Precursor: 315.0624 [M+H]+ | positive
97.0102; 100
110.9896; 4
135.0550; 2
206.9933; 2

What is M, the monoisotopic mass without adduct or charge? 314.0548
Formulas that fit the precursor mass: C16H14N2OS2 (+1.2 ppm), C9H11F4N4O2P (-1.4 ppm), C9H15ClF4O5 (+2.3 ppm), C7H11F5N2O6 (+4.4 ppm); 41 CHNOPSFCl formulas within 5 ppm
Molecular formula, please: C16H14N2OS2
Note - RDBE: 11
Structural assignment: O=C(c1ccsc1)N(Cc1ccsc1)Cc1ccccn1
MS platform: Orbitrap ID-X
Energy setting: NCE 30
